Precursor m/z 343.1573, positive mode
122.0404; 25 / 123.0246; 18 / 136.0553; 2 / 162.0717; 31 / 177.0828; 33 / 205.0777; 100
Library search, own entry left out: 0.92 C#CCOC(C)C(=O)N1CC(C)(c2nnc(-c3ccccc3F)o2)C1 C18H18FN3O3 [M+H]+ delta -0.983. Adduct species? [M+H]+. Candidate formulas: C18H19FN4O2 (+2.4 ppm), C13H25F2N2O4P (-5.8 ppm), C14H25ClF2N2O3 (-6.3 ppm), C21H26S2 (+7.1 ppm), C15H23FN4O2S (-7.5 ppm); 55 CHNOPSFCl formulas within 10 ppm. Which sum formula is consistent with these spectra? C18H19FN4O2. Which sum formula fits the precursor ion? C18H20FN4O2+. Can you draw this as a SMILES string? CCC(C)(C#N)C(=O)N1CC(C)(c2nnc(-c3ccccc3F)o2)C1. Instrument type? Bruker timsTOF Pro 2. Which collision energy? 40 eV. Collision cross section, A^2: 177.7.
